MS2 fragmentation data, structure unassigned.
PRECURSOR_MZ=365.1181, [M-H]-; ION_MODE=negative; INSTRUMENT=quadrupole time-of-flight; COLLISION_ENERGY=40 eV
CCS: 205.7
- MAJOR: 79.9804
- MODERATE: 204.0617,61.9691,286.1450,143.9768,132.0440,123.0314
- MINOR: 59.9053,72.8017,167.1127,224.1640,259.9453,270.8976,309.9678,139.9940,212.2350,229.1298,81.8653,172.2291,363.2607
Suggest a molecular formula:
C17H22N2O5S
Suggested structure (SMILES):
CCCOc1ccc(CNC(=O)c2cc(S(N)(=O)=O)oc2C)c(C)c1
Compound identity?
2-methyl-N-[(2-methyl-4-propoxyphenyl)methyl]-5-sulfamoylfuran-3-carboxamide
